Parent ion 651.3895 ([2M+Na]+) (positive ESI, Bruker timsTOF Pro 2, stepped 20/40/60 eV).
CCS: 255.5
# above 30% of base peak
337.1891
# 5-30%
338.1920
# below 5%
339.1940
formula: C19H26N2O2
fragments: 337.1891 C19H26N2NaO2+
